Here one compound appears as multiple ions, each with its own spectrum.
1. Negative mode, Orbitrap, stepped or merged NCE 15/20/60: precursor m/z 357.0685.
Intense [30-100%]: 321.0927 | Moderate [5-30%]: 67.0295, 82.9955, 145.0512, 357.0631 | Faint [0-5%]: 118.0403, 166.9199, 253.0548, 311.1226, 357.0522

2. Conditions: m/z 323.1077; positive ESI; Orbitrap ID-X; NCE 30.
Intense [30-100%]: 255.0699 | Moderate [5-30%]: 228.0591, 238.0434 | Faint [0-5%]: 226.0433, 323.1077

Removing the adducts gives 322.0991 from 357.0685 as [M+Cl]-, 322.1004 from 323.1077 as [M+H]+.
FORMULA	C16H14N6S
FRAGMENTS	from the [M+Cl]- precursor, 145.0512 C7H5N4-, 82.9955 C4H3S-, 67.0295 C3H3N2-
SMILES	c1cnc2ncnc(NCC(c3ccsc3)n3cccn3)c2c1
